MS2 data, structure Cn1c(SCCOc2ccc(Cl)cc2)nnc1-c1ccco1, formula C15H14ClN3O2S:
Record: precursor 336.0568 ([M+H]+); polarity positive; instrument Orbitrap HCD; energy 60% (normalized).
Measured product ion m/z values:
- +++ (> 30 %): 91.0539 [C7H7+]	108.0440	181.0305 [C7H7N3OS+]	182.0383 [C7H8N3OS+]
- ++ (5–30 %): 82.0410	94.0284	96.0678	109.0645 [C7H9O+]	119.0601	120.0566	127.0306 [C7H8Cl+]	129.0099 [C6H6ClO+]	139.0056	155.0257 [C8H8ClO+]
- + (≤ 5 %): 65.0382 [C5H5+]	95.0601	119.0490 [C8H7O+]	153.0354 [C6H7N3S+]	154.0431 [C6H8N3S+]	180.0227 [C7H6N3OS+]
